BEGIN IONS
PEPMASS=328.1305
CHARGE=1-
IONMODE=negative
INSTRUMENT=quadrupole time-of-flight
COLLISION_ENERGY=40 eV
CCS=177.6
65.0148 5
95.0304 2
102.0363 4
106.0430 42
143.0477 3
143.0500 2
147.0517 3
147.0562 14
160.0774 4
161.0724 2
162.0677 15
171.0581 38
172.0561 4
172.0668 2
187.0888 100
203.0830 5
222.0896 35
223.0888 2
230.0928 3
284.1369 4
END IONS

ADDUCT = [M-H]-
CANDIDATE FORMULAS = C17H19N3O4 (+0.7 ppm), C12H19F4N3O3 (+4.6 ppm), C10H16FN9O3 (+5.4 ppm), C15H24FN3S2 (-5.4 ppm), C10H24N3O7P (+7.9 ppm); 48 CHNOPSFCl formulas within 10 ppm
FORMULA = C17H19N3O4
FRAGMENTS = 222.0896 C10H12N3O3-, 187.0888 C11H11N2O-, 171.0581 C10H7N2O-, 162.0677 C8H8N3O-, 106.0430 C5H4N3-
SMILES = COc1ccc(Cn2cc(C(=O)N3CCC(C(=O)O)C3)cn2)cc1
